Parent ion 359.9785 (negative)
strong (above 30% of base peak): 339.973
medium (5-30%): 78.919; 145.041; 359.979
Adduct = [M-H]-
Formula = C15H9BrFN3O2
Smiles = O=C(Nc1ccc(Br)cc1F)c1n[nH]c(=O)c2ccccc12
Instrument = Bruker timsTOF Pro 2
Collision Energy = stepped 20/40/60 eV
Ccs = 172.3
